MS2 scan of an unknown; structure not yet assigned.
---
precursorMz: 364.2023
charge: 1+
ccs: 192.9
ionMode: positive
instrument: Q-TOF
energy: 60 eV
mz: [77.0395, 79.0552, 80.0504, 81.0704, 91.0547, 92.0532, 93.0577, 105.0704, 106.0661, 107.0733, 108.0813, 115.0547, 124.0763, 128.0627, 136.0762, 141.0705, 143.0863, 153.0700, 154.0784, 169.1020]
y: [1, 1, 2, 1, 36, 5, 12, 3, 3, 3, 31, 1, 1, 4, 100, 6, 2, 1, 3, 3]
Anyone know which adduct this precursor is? [M+H]+
Neutral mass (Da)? 363.1947
Precursor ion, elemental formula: C22H26N3O2+
Q: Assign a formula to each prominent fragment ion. 141.0705 C11H9+; 136.0762 C8H10NO+; 108.0813 C7H10N+; 93.0577 C6H7N+; 91.0547 C7H7+
What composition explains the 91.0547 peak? C7H7+
Single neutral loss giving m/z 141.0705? C11H17N3O2
Chemical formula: C22H25N3O2
Rings/DBs: 12
Which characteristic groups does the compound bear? urea; benzene ring; pyridine; pyrrolidine
Tentative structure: Cc1cc(C)c(CNC(=O)N2C3C=C(c4ccccc4)CC2CC3)c(=O)[nH]1
Best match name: N-[(4,6-dimethyl-2-oxo-1,2-dihydropyridin-3-yl)methyl]-3-phenyl-8-azabicyclo[3.2.1]oct-2-ene-8-carboxamide
